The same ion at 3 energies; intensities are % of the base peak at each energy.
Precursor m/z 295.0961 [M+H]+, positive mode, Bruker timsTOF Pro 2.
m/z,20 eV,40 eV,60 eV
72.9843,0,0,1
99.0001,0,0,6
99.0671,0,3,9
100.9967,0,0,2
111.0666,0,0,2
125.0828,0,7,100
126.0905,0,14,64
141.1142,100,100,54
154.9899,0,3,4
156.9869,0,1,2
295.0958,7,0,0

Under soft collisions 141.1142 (C6H13N4+) leads; under hard collisions 125.0828 (C5H9N4+) leads.
1. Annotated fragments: 141.1142 C6H13N4+; 125.0828 C5H9N4+
2. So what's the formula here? C13H15ClN4O2
3. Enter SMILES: CC(C)c1nc(NC(=O)c2c(O)cccc2Cl)n(C)n1
